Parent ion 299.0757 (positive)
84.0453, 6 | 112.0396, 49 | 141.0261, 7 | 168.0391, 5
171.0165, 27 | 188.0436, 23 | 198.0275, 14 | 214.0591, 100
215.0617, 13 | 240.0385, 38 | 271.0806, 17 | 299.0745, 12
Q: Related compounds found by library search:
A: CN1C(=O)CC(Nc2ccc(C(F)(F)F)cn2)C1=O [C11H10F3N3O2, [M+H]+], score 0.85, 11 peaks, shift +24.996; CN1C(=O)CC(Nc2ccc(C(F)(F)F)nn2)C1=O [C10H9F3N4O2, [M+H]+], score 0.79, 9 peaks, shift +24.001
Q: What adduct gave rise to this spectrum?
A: [M+H]+
Q: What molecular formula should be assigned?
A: C12H9F3N4O2
Q: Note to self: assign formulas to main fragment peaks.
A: 240.0385 C10H5F3N3O+, 214.0591 C9H7F3N3+, 188.0436 C7H5F3N3+, 171.0165 C7H2F3N2+, 112.0396 C5H6NO2+
Q: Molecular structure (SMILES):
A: n1c(NC2CC(=O)N(C)C2=O)ccc(C(F)(F)F)c1C#N
Q: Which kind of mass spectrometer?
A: Bruker timsTOF Pro 2
Q: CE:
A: stepped 20/40/60 eV
Q: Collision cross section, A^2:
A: 162.4
